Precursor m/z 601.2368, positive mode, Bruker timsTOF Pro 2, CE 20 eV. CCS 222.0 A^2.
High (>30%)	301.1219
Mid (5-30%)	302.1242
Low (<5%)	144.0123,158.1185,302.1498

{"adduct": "[2M+H]+", "formula": "C13H20N2O4S", "fragments": "301.1219 C13H21N2O4S+", "smiles": "O=C(O)CCC1CCCCN1C(=O)CN1CSCC1=O"}
